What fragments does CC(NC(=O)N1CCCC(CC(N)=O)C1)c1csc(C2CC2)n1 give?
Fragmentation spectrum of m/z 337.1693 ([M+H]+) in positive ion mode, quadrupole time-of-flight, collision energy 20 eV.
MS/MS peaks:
126.092; 107 C7H12NO+ | 143.119; 999 C7H15N2O+ | 152.054; 751 C8H10NS+ | 169.098; 136 C8H13N2O2+ | 186.124; 180 C8H16N3O2+ | 195.059; 762 C9H11N2OS+ | 337.170; 454 C16H25N4O2S+
